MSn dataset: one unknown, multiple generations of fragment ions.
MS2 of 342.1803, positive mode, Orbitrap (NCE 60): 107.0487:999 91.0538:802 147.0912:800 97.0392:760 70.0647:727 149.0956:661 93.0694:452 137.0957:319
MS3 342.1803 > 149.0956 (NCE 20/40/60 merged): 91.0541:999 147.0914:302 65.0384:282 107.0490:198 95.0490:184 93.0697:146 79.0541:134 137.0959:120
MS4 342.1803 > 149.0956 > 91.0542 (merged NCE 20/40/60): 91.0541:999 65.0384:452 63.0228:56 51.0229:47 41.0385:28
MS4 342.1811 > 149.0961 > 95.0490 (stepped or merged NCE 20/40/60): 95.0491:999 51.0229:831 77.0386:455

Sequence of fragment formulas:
C19H24N3O3+ -(C9H11N3O2)-> C10H13O+ -(C3H6O)-> C7H7+
C19H24N3O3+ -(C9H11N3O2)-> C10H13O+ -(C4H6)-> C6H7O+
Adduct: [M+H]+
Formula: C19H23N3O3
Smiles: CC(C)c1ccc(OCC(=O)N2CCC(Oc3ncccn3)C2)cc1
